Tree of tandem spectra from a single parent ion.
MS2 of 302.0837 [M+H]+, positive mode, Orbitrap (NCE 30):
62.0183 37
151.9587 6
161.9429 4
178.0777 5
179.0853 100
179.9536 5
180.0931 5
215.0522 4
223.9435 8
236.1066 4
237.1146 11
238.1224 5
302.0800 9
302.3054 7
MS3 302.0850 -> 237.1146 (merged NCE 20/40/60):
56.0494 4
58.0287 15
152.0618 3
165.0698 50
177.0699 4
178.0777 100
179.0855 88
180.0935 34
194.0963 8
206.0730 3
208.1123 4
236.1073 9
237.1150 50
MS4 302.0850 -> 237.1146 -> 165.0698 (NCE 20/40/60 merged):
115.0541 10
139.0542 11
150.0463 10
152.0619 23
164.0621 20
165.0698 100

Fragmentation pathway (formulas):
C16H16NO3S+ -(HO2S)-> C16H15NO+ -(C3H6NO)-> C13H9+
- Provide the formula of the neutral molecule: C16H15NO3S
- 2D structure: CNC(=O)C1c2ccccc2-c2ccccc2CS1(=O)=O
